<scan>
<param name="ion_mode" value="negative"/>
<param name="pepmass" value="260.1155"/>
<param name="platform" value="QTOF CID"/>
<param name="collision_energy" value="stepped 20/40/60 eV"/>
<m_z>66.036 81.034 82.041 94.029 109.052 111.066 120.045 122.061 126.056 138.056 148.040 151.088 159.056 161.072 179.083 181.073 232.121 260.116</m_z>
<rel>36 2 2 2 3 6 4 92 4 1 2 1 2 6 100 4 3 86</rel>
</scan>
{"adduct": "[M-H]-", "formula": "C12H15N5O2", "name": "N-methyl-N-[(4H-1,2,4-triazol-3-yl)methyl]-4,5,6,7-tetrahydro-2,1-benzoxazole-3-carboxamide", "smiles": "CN(Cc1nnc[nH]1)C(=O)c1onc2c1CCCC2"}
